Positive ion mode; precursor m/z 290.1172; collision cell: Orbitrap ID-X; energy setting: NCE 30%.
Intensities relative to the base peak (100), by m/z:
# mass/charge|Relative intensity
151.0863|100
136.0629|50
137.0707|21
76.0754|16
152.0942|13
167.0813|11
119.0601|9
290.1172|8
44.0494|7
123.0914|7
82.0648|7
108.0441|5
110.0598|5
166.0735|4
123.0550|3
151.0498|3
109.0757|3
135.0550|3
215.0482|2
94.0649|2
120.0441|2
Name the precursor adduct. [M+H]+
What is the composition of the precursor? C11H20N3O4S+
Give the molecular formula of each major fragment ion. 151.0863 C8H11N2O+, 137.0707 C7H9N2O+, 136.0629 C7H8N2O+
Identify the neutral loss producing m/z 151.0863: C3H9NO3S
Which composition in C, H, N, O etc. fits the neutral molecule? C11H19N3O4S
RDBE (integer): 4
Substructures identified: methoxy; sulfonamide; pyridine
Structure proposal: CCNS(=O)(=O)c1cc(OC)ncc1NCCOC
